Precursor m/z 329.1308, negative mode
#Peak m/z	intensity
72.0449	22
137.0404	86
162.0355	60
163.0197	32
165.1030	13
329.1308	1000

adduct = [M-H]-
formula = C18H19FN2O3
fragments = 163.0197 C9H4FO2-, 162.0355 C9H5FNO-, 137.0404 C8H6FO-
rdbe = 10
smiles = O=C(NCC(CO)Cc1cccnc1)C1Cc2cc(F)ccc2O1
instrument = Orbitrap ID-X
collision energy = 20% (normalized)
